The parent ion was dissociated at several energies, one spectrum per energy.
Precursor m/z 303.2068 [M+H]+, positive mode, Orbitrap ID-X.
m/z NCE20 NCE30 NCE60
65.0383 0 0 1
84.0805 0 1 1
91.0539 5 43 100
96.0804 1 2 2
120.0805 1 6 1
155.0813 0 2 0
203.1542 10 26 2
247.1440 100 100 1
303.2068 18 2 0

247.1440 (C14H19N2O2+) dominates at low energy and 91.0539 (C7H7+) at high energy.
Question: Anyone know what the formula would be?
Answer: C18H26N2O2
Question: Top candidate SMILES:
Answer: CC(C)(C)OC(=O)N1CCC2(CN(Cc3ccccc3)C2)C1
